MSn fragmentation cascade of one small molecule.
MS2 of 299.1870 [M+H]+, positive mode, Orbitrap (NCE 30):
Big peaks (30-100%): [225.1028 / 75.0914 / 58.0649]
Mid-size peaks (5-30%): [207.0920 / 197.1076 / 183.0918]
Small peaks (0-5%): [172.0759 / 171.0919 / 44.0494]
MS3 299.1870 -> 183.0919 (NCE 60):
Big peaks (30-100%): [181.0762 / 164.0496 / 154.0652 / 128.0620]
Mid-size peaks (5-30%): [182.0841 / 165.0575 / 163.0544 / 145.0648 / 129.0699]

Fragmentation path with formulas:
C17H23N4O+ -(C5H12N2O)-> C12H11N2+
{"formula": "C17H22N4O", "smiles": "C=CC(=O)Nc1cccc(-c2c[nH]cc2CN(C)CCN)c1"}
